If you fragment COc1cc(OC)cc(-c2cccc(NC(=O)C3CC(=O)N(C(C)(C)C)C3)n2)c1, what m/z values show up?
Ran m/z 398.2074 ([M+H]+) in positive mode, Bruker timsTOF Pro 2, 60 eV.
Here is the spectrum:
over 30%: 214.0868	231.1135 | 5 to 30%: 199.0630	216.0898	232.1090	243.1131	255.0767	285.1232
